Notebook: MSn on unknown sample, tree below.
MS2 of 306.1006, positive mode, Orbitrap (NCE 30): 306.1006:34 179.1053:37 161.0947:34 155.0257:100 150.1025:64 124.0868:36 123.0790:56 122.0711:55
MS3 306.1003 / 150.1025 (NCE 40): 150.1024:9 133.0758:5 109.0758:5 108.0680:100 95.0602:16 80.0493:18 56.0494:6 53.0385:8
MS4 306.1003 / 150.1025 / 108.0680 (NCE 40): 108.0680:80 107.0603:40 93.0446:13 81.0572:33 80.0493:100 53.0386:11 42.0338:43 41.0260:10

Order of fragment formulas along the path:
C15H17ClN3O2+, minus C7H5ClO2 gives C8H12N3+, minus C2H4N gives C6H8N2+
- Anyone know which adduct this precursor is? [M+H]+
- What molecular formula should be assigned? C15H16ClN3O2
- Output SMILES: Cc1cc(CNC(=O)C(C)Oc2cccc(Cl)c2)ncn1
